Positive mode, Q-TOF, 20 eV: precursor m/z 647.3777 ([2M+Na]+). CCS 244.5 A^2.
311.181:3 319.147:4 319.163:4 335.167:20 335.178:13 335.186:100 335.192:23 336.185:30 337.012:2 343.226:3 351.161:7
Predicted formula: C18H24N4O.
